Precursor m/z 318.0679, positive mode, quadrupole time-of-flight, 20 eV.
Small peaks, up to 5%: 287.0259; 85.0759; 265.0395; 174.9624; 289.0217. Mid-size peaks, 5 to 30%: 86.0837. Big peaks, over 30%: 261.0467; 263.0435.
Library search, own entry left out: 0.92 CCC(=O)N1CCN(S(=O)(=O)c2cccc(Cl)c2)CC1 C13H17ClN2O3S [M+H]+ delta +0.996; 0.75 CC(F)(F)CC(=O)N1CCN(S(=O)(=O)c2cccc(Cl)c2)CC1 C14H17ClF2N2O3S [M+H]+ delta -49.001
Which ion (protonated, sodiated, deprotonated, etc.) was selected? [M+H]+
Determine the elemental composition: C12H16ClN3O3S
Formula, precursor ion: C12H17ClN3O3S+
Which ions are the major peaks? 287.0259 C11H12ClN2O3S+; 261.0467 C10H14ClN2O2S+; 86.0837 C4H10N2+; 85.0759 C4H9N2+
Name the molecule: 4-(4-chlorobenzenesulfonyl)-N-methylpiperazine-1-carboxamide
SMILES: c1(S(=O)(=O)N2CCN(C(=O)NC)CC2)ccc(Cl)cc1
